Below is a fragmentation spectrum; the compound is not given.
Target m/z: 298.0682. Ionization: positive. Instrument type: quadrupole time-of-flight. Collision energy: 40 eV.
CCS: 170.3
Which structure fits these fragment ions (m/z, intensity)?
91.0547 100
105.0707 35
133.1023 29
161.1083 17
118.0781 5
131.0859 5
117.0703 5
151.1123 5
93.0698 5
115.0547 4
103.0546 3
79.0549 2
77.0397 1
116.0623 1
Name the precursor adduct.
[M+H]+
Monoisotopic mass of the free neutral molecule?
297.0606
Top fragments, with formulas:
133.1023 C10H13+, 118.0781 C9H10+, 91.0547 C7H7+
The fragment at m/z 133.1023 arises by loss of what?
C2H3N3O2S2
Provide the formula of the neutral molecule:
C12H15N3O2S2
Please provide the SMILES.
CC(C)Cc1ccc(S(=O)(=O)Nc2nncs2)cc1
Annotated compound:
4-(2-methylpropyl)-N-(1,3,4-thiadiazol-2-yl)benzene-1-sulfonamide
